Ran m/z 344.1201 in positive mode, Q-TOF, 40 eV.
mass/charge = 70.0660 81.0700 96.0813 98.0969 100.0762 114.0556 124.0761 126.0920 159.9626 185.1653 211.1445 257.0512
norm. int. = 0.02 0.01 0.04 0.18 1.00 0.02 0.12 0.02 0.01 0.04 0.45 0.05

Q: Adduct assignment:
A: [M+H]+
Q: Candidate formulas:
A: C15H22ClN3O2S (+2.0 ppm), C14H22N3O3PS (+2.5 ppm), C11H15F2N9S (-3.2 ppm), C8H18F5N5O2S (+7.8 ppm), C20H22ClNS (-9.7 ppm); 72 CHNOPSFCl formulas within 10 ppm
Q: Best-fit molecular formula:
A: C15H22ClN3O2S
Q: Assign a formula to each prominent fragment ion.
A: 257.0512 C11H14ClN2OS+; 211.1445 C11H19N2O2+; 185.1653 C10H21N2O+; 124.0761 C7H10NO+; 100.0762 C5H10NO+; 98.0969 C6H12N+; 96.0813 C6H10N+
Q: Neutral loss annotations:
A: C4H9NO (morpholine) to 257.0512
Q: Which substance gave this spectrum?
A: (3R)-N-(2-chlorothiophen-3-yl)-3-[(morpholin-4-yl)methyl]piperidine-1-carboxamide
Q: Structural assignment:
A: O=C(Nc1ccsc1Cl)N1CCCC(CN2CCOCC2)C1
